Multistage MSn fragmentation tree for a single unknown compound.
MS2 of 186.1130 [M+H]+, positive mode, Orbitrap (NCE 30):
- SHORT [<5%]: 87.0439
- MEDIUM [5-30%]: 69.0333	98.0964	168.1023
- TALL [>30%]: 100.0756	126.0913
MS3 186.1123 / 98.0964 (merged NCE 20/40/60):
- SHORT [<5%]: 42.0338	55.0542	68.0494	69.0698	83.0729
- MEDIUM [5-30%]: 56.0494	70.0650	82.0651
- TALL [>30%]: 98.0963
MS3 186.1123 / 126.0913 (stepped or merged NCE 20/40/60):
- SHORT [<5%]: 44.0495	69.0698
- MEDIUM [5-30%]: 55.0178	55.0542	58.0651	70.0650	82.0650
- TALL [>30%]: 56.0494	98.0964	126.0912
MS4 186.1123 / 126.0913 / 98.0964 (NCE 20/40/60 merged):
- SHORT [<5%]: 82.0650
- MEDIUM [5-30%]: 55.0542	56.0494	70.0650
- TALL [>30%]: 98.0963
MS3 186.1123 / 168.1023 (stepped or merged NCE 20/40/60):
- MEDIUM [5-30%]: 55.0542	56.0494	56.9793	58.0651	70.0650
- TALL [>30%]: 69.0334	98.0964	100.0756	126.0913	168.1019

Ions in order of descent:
C9H16NO3+, minus C3H4O3 gives C6H12N+
C9H16NO3+, minus C2H4O2 gives C7H12NO+, minus CO gives C6H12N+
C9H16NO3+, minus H2O gives C9H14NO2+
Q: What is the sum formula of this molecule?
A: C9H15NO3
Q: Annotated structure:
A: CC(CC(=O)O)N1CCCCC1=O
